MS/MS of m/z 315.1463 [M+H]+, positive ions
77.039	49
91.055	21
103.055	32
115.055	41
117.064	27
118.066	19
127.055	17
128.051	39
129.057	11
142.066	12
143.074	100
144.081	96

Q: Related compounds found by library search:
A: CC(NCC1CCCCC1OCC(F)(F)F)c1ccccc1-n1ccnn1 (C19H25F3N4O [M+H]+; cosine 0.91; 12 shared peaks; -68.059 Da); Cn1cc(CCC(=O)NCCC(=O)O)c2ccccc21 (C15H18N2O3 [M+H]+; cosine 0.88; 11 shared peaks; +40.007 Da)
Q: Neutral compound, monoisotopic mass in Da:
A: 314.1379
Q: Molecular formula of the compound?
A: C16H18N4O3
Q: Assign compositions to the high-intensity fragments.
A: 77.039 C6H5+
Q: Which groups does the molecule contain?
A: carboxylic acid; amide; benzene ring
Q: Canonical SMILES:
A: c1ccccc1-n1nnc(CC(=O)N(CC(=O)O)C2CC2)c1C
Q: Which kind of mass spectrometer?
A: Bruker timsTOF Pro 2
Q: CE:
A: 60 eV
